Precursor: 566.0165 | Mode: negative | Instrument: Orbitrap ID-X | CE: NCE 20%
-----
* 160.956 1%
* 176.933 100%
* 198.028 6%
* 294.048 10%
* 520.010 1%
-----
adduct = [M+HCOO]-
formula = C20H16Cl2F3N3O4S
class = Organoheterocyclic compounds > Azoles > Triazoles
smiles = OCC1OC(Sc2ccc(Cl)c(Cl)c2)C(O)C(n2cc(-c3cc(F)c(F)c(F)c3)nn2)C1O
